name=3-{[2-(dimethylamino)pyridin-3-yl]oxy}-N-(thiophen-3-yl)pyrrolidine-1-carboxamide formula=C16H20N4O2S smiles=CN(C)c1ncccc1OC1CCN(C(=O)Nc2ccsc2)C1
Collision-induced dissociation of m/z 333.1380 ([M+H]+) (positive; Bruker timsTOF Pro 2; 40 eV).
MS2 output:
139.087 100 [C7H11N2O+]
219.101 48 [C11H13N3O2+]
234.124 29 [C12H16N3O2+]
124.064 24 [C6H8N2O+]
126.001 13 [C5H4NOS+]
70.065 12 [C4H8N+]
149.071 10 [C8H9N2O+]
137.071 9 [C7H9N2O+]
96.045 8 [C5H6NO+]
148.064 7 [C8H8N2O+]
163.087 4 [C9H11N2O+]
208.145 4 [C11H18N3O+]
122.048 3 [C6H6N2O+]
135.055 2 [C7H7N2O+]
95.037 2
123.056 2 [C6H7N2O+]
